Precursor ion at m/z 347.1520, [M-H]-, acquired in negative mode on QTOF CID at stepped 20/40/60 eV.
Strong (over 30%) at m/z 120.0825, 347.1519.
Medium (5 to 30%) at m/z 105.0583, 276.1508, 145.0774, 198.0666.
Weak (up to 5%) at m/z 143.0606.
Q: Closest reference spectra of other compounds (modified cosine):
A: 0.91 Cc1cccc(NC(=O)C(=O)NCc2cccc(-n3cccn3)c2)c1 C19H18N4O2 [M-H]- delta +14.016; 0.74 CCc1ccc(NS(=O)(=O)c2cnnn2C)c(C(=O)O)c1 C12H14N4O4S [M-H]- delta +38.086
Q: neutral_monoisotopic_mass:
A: 348.1586
Q: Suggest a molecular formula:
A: C20H20N4O2
Q: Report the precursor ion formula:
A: C20H19N4O2-
Q: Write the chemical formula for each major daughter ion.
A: 198.0666 C11H8N3O-; 145.0774 C9H9N2-; 120.0825 C8H10N-; 105.0583 C7H7N-
Q: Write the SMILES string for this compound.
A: CCc1cccc(NC(=O)C(=O)NCc2cccc(-n3cccn3)c2)c1
Q: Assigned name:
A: N-(3-ethylphenyl)-N'-{[3-(1H-pyrazol-1-yl)phenyl]methyl}ethanediamide
